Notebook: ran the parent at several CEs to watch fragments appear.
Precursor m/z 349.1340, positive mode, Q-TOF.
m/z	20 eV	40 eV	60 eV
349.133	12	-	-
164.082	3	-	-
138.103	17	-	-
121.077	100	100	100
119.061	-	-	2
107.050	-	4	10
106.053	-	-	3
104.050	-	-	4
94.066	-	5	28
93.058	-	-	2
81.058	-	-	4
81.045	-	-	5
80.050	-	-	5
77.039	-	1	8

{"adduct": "[M+H]+", "fragments": "138.103 C7H12N3+, 121.077 C7H9N2+, 94.066 C6H8N+", "formula": "C16H20N4O3S", "smiles": "CS(=O)(=O)c1ccc(CNC(=O)NC2CCCc3cn[nH]c32)cc1", "name": "1-[(4-methanesulfonylphenyl)methyl]-3-(4,5,6,7-tetrahydro-1H-indazol-7-yl)urea"}
